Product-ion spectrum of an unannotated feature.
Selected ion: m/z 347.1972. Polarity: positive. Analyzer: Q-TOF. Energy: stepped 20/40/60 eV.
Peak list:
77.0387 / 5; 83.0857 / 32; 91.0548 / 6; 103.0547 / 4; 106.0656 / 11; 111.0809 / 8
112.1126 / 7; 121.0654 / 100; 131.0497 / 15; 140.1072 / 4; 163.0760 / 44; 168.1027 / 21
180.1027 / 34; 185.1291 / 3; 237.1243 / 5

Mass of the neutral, [M+H]+ basis: 347.1972 - 1.0073 = 346.1899 Da
Mass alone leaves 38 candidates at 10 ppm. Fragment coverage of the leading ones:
C19H26N2O4 +1.9 ppm, 100%
C13H27N6O3P +4.9 ppm, 95%
C12H23FN8O3 +6.4 ppm, 95%
C15H22N8O2 +9.7 ppm, 98%
C19H26N2O4 and C15H22N8O2 explain the fragments about equally well. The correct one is C19H26N2O4 (+1.9 ppm, RDBE 8).
The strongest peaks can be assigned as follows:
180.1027 C10H14NO2+, loss of C9H13NO2
168.1027 C9H14NO2+, loss of C10H13NO2
163.0760 C10H11O2+, loss of C9H16N2O2
131.0497 C9H7O+, loss of C10H20N2O3
121.0654 C8H9O+, loss of C11H18N2O3
112.1126 C7H14N+, loss of C12H13NO4
111.0809 C7H11O+, loss of C12H16N2O3
106.0656 C7H8N+, loss of C12H19NO4
83.0857 C6H11+, loss of C13H16N2O4
All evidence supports C19H26N2O4 with the connectivity COC(=O)CC(NC(=O)CNC(=O)C1CCCCC1)c1ccccc1.
